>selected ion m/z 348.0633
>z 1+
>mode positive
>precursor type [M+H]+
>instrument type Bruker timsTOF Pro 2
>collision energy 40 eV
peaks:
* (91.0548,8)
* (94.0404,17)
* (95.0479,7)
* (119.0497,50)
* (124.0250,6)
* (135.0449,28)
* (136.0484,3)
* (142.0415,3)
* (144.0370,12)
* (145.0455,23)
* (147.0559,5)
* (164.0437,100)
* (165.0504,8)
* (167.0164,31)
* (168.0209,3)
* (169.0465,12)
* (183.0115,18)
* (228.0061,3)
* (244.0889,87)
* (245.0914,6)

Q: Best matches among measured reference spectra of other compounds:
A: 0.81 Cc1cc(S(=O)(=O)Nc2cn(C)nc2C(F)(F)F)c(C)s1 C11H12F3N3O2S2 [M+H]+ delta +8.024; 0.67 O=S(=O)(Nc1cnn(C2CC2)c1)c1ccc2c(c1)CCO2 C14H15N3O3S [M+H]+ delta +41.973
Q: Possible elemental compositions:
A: C13H12F3N3O3S (+2.5 ppm), C10H10F5N3O5 (+5.7 ppm), C9H14ClF3N5O2P (+9.9 ppm); 110 CHNOPSFCl formulas within 10 ppm
Q: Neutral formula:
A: C13H12F3N3O3S
Q: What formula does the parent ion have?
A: C13H13F3N3O3S+
Q: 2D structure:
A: Cn1cc(NS(=O)(=O)c2ccc3c(c2)CCO3)c(C(F)(F)F)n1
Q: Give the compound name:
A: N-[1-methyl-3-(trifluoromethyl)-1H-pyrazol-4-yl]-2,3-dihydro-1-benzofuran-5-sulfonamide
